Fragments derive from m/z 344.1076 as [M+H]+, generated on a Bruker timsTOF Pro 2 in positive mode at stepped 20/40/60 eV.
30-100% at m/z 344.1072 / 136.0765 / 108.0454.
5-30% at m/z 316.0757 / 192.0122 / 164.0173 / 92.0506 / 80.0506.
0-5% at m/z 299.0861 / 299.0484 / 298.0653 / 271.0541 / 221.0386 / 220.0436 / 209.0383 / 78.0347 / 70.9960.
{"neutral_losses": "C2H4 (ethylene) to 316.0757", "formula": "C17H17N3O3S", "smiles": "CCOc1ncccc1CNC(=O)Cc1csc(-c2ccoc2)n1", "name": "N-[(2-ethoxypyridin-3-yl)methyl]-2-[2-(furan-3-yl)-1,3-thiazol-4-yl]acetamide"}
